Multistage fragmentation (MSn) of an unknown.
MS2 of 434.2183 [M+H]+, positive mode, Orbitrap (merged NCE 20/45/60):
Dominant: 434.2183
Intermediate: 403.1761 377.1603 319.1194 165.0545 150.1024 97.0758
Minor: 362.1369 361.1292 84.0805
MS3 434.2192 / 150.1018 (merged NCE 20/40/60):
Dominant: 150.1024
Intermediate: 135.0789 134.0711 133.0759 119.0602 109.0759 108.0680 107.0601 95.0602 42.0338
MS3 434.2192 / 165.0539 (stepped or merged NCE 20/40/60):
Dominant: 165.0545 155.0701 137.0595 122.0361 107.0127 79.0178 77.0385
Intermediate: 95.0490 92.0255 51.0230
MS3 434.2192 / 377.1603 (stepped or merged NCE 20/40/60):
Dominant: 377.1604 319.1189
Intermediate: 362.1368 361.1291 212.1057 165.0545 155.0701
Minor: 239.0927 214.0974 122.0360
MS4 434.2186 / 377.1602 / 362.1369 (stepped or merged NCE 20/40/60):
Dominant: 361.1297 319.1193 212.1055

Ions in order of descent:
C24H28N5O3+, minus C16H16N2O3 gives C8H12N3+
C24H28N5O3+, minus C15H19N5 gives C9H9O3+
C24H28N5O3+, minus C3H7N gives C21H21N4O3+, minus CH3 gives C20H18N4O3+
Formula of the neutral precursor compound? C24H27N5O3
SMILES: COc1cc(OC)cc(C(=O)Nc2ccc(-c3ccc(N4CCN(C)CC4)nn3)cc2)c1
